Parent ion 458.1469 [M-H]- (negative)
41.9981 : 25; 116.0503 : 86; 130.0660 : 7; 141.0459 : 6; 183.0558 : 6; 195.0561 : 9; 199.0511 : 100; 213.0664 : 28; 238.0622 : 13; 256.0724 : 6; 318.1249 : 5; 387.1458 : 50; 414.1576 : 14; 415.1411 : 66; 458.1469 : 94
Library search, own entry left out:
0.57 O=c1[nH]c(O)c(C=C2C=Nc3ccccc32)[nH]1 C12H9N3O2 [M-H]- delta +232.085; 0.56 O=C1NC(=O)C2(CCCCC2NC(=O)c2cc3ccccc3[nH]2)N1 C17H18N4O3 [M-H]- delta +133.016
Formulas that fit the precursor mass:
C24H21N5O5 (-0.2 ppm), C17H26F5N5S2 (-1.7 ppm), C19H30ClN5O2S2 (+2.7 ppm), C17H18F5N9O (-2.8 ppm), C18H31F2NO6S2 (-4.2 ppm); 122 CHNOPSFCl formulas within 5 ppm
Top-ranked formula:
C24H21N5O5
What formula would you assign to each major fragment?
415.1411 C23H19N4O4-; 414.1576 C23H20N5O3-; 387.1458 C22H19N4O3-; 238.0622 C13H8N3O2-; 213.0664 C12H9N2O2-; 199.0511 C11H7N2O2-; 116.0503 C8H6N-; 41.9981 CNO-
Detected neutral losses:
CHNO (isocyanic acid) to 415.1411
Signature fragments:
41.9981 = cyanate
Structure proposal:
C(NC(=O)CN1C(=O)Cn2c(cc3ccccc32)C1=O)c1cccc(C2(C)NC(=O)NC2=O)c1
Which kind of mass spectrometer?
Orbitrap ID-X
CE:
stepped or merged NCE 20/30/45/60
